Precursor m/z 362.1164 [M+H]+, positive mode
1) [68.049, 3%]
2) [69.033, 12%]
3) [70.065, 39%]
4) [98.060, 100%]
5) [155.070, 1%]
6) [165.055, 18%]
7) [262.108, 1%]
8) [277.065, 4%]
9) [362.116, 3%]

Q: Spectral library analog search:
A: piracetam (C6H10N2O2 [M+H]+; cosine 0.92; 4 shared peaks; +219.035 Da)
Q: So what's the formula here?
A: C17H19N3O4S
Q: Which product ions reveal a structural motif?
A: 70.065 = pyrrolinium (proline/pyrrolidine immonium)
Q: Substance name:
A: 3,4-dimethoxy-N-[(2-oxopyrrolidin-1-yl)methyl]-N-(1,3-thiazol-2-yl)benzamide
Q: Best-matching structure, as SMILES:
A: COc1ccc(C(=O)N(CN2CCCC2=O)c2nccs2)cc1OC
Q: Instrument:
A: Orbitrap ID-X
Q: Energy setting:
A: stepped or merged NCE 20/30/60
